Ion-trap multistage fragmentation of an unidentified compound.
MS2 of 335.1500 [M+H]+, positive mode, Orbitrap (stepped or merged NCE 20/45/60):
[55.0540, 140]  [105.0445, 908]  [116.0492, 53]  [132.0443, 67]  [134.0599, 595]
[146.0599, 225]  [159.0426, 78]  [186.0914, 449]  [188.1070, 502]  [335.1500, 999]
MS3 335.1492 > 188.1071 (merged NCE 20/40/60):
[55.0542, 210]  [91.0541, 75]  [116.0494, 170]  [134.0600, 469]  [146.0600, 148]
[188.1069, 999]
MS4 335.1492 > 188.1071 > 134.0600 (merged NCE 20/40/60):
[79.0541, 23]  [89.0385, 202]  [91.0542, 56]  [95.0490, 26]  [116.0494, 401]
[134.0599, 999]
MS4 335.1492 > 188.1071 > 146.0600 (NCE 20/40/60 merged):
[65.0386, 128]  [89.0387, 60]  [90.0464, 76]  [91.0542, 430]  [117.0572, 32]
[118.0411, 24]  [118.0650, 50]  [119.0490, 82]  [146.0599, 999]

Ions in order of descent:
C19H19N4O2+ -(C7H5N3O)-> C12H14NO+ -(C4H6)-> C8H8NO+
C19H19N4O2+ -(C7H5N3O)-> C12H14NO+ -(C3H6)-> C9H8NO+
1. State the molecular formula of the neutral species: C19H18N4O2
2. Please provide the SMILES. N1(C(c2nc(-c3cccnc3)no2)C(C)C)Cc2ccccc2C1=O
